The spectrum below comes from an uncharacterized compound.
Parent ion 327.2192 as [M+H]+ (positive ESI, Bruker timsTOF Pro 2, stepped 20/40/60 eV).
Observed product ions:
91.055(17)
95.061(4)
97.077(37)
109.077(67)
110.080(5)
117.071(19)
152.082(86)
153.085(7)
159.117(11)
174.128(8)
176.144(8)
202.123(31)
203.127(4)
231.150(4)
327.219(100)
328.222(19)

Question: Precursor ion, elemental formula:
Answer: C19H27N4O+
Question: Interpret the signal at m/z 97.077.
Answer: C5H9N2+
Question: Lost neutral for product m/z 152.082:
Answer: C12H17N
Question: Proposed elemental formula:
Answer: C19H26N4O
Question: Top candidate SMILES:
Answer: Cc1cc(CNC(=O)N2CC(C)(C)CC2c2ccccc2)n(C)n1
Question: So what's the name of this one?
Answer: N-[(1,3-dimethyl-1H-pyrazol-5-yl)methyl]-4,4-dimethyl-2-phenylpyrrolidine-1-carboxamide
